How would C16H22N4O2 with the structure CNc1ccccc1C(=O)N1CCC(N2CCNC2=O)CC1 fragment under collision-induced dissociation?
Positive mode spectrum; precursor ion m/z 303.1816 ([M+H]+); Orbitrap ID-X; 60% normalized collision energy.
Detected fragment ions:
>30%	106.0648 / 134.0598 / 137.0707
5-30%	57.0696 / 79.0539 / 91.0539 / 109.0393 / 109.0758 / 116.0491 / 122.0710 / 132.0805 / 165.1021
